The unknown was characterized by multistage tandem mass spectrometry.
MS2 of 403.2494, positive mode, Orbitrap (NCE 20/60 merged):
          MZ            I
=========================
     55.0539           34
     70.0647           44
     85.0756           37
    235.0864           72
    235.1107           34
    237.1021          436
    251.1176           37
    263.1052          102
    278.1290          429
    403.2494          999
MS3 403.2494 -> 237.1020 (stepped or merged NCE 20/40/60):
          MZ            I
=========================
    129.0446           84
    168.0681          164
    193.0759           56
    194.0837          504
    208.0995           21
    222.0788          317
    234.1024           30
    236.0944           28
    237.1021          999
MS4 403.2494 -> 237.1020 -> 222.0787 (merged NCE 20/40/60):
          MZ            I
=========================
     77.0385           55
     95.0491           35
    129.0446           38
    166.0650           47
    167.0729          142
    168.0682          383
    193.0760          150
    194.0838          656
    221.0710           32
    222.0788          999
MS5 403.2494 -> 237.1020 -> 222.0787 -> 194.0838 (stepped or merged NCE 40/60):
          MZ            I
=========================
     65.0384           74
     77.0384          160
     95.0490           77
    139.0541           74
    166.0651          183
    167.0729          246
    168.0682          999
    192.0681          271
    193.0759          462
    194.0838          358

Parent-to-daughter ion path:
C25H31N4O+ -(C10H18N2)-> C15H13N2O+ -(CH3)-> C14H10N2O+ -(CO)-> C13H10N2+
1. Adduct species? [M+H]+
2. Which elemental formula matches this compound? C25H30N4O
3. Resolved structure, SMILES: COc1ccc(-c2nc(N3CCN(C4CCCCC4)CC3)c3ccccc3n2)cc1
4. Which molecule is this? 4-(4-cyclohexylpiperazin-1-yl)-2-(4-methoxyphenyl)quinazoline
